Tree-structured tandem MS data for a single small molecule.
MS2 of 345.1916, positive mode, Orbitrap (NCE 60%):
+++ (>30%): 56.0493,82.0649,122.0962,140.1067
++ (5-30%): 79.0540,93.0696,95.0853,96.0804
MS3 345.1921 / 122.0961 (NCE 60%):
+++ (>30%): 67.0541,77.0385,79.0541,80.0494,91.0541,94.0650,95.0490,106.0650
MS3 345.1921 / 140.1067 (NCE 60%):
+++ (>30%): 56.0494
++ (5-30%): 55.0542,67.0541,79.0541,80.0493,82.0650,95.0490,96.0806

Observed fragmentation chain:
C18H25N4O3+, minus C10H13N3O3 gives C8H12N+
C18H25N4O3+, minus C10H11N3O2 gives C8H14NO+
- Identify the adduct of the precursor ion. [M+H]+
- Elemental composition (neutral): C18H24N4O3
- Structure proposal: CC1(c2cccc(NC(=O)CCC3CCNCC3)c2)NC(=O)NC1=O
